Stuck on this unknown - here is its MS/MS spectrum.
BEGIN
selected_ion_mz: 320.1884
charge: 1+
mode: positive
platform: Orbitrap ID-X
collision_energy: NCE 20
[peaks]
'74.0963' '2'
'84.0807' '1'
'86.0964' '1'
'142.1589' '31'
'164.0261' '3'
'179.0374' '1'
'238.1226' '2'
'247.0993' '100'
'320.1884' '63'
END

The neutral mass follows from [M+H]+ as 320.1884 - 1.0073 = 319.1811 Da.
Even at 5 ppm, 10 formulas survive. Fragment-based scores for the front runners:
C8H24ClF2N9 0.0 ppm, 73%
C16H22FN5O +0.9 ppm, 96%
C18H26ClN3 -1.3 ppm, 99%
C15H29NO4S -1.9 ppm, 98%
C13H23F2N5O2 -2.7 ppm, 28%
Most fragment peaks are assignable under C18H26ClN3, so it is kept (-1.3 ppm, RDBE 7).
So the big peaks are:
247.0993 C14H16ClN2+, loss of diethylamine (C4H11N)
164.0261 C9H7ClN+, loss of C9H20N2
142.1589 C9H20N+, loss of C9H7ClN2
Pieces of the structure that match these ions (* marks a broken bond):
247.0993 *CCCC(C)Nc1ccnc2cc(Cl)ccc12
164.0261 *c1ccnc2cc(Cl)ccc12
142.1589 *C(C)CCCN(CC)CC
Record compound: Chloroquine [C18H26ClN3] C(CCN(CC)CC)C(C)Nc1ccnc2cc(Cl)ccc12
Class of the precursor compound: Aminoquinolines and derivatives
